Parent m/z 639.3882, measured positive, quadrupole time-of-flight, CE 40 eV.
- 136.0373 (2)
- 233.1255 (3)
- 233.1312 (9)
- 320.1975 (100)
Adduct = [2M+H]+
Neutral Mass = 319.1896
Formula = C17H25N3O3
Precursor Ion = C34H51N6O6+
Fragments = 320.1975 C17H26N3O3+
